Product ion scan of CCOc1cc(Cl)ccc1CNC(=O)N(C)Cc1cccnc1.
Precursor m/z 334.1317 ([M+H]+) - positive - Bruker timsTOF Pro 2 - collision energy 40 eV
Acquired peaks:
intense: m/z 92.0500 / 94.0654 / 123.0923 / 125.0158 / 141.0108 / 169.0422
moderate: m/z 80.0504 / 93.0574 / 105.0704 / 108.0685 / 121.0768 / 133.0653 / 134.0729 / 141.0471 / 149.0718
faint: m/z 77.0390 / 107.0605 / 113.0160 / 151.0316 / 156.0217
